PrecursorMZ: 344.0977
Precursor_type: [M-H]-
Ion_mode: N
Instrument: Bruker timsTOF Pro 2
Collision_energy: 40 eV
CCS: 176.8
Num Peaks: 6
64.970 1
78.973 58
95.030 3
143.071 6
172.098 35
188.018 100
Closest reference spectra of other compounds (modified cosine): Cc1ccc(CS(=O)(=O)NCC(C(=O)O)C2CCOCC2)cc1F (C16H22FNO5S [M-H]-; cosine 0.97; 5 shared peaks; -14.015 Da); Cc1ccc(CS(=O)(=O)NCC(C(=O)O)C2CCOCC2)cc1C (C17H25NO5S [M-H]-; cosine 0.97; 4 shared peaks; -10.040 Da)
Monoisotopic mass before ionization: 345.1046
Molecular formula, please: C15H20FNO5S
Assigned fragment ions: 188.018 C7H7FNO2S-, 172.098 C8H14NO3-, 143.071 C7H11O3-, 95.030 C6H4F-, 78.973 HNO2S-
Compound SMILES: O=C(O)C(CNS(=O)(=O)Cc1cccc(F)c1)C1CCOCC1
